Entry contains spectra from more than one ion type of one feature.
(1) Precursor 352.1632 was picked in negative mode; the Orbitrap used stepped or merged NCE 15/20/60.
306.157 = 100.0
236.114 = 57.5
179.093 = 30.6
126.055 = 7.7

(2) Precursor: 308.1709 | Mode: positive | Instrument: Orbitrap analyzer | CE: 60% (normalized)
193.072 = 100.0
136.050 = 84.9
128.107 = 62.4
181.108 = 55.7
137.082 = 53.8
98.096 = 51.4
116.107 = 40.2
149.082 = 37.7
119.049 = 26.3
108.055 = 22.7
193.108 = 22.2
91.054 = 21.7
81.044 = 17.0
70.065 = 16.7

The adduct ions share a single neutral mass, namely 307.1650 from 352.1632 as [M+HCOO]-, 307.1636 from 308.1709 as [M+H]+.
- What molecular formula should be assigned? C14H21N5O3
- Key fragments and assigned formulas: from the [M+HCOO]- precursor, 306.157 C14H20N5O3-
- Structure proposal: CCCC(=O)NCC(=O)Nc1cnc(N2CCOCC2)nc1
